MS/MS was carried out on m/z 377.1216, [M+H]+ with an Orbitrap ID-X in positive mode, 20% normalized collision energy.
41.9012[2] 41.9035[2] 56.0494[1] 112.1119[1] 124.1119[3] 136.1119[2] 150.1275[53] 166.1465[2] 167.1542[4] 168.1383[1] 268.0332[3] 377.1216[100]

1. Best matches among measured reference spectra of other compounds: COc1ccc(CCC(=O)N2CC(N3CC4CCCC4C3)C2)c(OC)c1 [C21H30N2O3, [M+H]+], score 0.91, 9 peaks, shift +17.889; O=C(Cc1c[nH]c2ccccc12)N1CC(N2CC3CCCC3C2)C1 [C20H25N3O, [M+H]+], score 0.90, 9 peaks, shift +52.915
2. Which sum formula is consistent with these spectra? C19H25BrN2O
3. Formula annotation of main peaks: 268.0332 C12H15BrNO+, 167.1542 C10H19N2+, 150.1275 C10H16N+, 124.1119 C8H14N+
4. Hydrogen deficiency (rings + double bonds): 8
5. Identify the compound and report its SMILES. O=C(CCc1ccccc1Br)N1CC(N2CC3CCCC3C2)C1
